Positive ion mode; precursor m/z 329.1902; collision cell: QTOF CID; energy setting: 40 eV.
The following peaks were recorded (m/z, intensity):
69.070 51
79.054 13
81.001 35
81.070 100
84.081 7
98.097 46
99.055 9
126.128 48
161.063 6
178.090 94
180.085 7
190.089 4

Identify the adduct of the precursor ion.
[M+H]+
Proposed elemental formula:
C16H28N2O3S
Annotation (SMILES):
CC(C1CC1)N(C(=O)NC1CCCCC1S(C)(=O)=O)C1CC1
